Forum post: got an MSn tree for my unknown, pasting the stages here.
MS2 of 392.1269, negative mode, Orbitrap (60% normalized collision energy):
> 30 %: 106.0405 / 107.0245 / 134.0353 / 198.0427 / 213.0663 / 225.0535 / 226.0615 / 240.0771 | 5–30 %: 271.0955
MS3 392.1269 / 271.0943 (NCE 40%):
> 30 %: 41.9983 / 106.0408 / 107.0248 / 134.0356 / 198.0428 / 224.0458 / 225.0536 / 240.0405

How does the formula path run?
C18H22N3O5S-, minus C4H9O2S gives C14H13N3O3-
Q: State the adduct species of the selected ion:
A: [M-H]-
Q: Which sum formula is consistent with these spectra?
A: C18H23N3O5S
Q: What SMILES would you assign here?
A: COc1cccc(C(=O)Nc2c3c(nn2C(C)(C)C)CS(=O)(=O)C3)c1OC
